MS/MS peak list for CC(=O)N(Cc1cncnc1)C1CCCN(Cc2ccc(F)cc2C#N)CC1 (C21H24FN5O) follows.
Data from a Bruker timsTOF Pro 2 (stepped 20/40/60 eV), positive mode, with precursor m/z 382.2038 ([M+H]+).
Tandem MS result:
# abundant, >30%
382.2046 [C21H25FN5O+]	231.1303 [C14H16FN2+]	177.0833 [C10H10FN2+]	134.0411 [C8H5FN+]
# less abundant, 5-30%
203.0989 [C12H12FN2+]
# low abundance, <5%
229.1148 [C14H14FN2+]	163.0680 [C9H8FN2+]	107.0301 [C7H4F+]
Ion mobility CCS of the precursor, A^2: 192.0
